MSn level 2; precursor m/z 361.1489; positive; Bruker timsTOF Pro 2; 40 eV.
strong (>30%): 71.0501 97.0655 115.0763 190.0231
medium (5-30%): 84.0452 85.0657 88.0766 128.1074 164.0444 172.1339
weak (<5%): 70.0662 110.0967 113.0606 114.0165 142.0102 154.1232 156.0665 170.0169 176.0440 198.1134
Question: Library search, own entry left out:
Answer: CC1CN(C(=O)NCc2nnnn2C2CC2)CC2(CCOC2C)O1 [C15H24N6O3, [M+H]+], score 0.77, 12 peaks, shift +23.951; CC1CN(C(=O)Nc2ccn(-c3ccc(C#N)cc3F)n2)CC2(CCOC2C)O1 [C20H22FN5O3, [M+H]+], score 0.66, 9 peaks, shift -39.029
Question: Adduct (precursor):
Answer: [M+H]+
Question: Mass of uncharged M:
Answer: 360.1409
Question: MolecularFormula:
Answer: C15H19F3N4O3
Question: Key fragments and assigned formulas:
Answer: 190.0231 C6H3F3N3O+, 115.0763 C6H11O2+, 71.0501 C4H7O+
Question: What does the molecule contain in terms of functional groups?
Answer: urea, morpholine, trifluoromethyl
Question: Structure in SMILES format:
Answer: C1N(C(=O)Nc2ccc(C(F)(F)F)nn2)CC(C)OC12CCOC2C
